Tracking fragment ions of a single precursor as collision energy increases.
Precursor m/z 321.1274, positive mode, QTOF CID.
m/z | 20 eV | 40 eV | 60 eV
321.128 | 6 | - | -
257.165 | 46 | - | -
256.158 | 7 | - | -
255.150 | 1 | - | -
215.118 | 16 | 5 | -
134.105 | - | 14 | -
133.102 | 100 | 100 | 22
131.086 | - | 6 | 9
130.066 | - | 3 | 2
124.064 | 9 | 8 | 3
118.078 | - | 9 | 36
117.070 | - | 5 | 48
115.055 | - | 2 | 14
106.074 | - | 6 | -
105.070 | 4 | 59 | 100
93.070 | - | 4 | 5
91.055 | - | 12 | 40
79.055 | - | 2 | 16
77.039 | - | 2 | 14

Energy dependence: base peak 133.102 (C10H13+) at low CE -> 105.070 (C8H9+) at high CE.
ADDUCT: [M+H]+
FORMULA: C16H20N2O3S
SMILES: CC(C)c1ccc(CS(=O)(=O)Cc2nnc(C3CC3)o2)cc1
NAME: 2-cyclopropyl-5-({[4-(propan-2-yl)phenyl]methanesulfonyl}methyl)-1,3,4-oxadiazole
